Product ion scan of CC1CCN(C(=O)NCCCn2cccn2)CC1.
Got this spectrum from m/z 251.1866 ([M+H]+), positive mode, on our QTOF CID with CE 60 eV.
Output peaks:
{69.0453, 18} {81.0450, 100} {82.0651, 4} {83.0863, 11} {84.0809, 7} {97.0656, 3} {100.1132, 38} {109.0769, 60} {126.0918, 13}
